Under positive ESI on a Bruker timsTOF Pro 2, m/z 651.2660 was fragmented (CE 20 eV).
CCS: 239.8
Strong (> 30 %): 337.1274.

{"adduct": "[2M+Na]+", "formula": "C16H18N4O3", "rdbe": "10"}
